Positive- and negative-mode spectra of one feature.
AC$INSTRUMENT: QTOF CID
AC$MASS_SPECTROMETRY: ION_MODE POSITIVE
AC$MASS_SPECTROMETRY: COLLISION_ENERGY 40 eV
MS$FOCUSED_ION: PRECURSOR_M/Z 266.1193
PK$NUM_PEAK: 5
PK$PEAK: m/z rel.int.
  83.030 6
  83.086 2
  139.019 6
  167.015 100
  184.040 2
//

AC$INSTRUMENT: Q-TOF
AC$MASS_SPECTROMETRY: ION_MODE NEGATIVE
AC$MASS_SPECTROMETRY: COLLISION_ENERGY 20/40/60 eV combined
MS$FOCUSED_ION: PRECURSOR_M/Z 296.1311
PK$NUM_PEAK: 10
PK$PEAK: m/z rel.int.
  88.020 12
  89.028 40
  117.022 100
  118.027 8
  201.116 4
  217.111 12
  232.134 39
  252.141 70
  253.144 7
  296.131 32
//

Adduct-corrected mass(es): 297.1382 from 266.1193 as [M+H-CH3OH]+; 297.1384 from 296.1311 as [M-H]-.
FORMULA	C15H20FNO4
FRAGMENTS	from the [M+H-CH3OH]+ precursor, 167.015 C8H4FO3+; 139.019 C7H4FO2+
SMILES	C(NC(=O)c1ccc(C(=O)O)cc1F)C(OC)C(C)(C)C
